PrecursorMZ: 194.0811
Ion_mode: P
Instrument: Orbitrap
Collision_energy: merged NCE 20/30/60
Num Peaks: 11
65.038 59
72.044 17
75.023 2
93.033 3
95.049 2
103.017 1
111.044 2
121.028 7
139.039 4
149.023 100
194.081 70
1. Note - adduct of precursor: [M+H]+
2. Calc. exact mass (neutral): 193.0739
3. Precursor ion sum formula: C10H12NO3+
4. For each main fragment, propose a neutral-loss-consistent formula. 149.023 C8H5O3+, 121.028 C7H5O2+, 72.044 C3H6NO+
5. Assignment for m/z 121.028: C7H5O2+
6. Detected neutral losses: C2H7N (dimethylamine or ethylamine) to 149.023
7. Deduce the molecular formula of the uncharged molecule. C10H11NO3
8. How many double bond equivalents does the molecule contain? 6
9. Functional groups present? carboxylic acid; amide; benzene ring
10. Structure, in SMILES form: CN(C)C(=O)c1ccc(C(=O)O)cc1
11. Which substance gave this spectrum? 4-(dimethylcarbamoyl)benzoic Acid
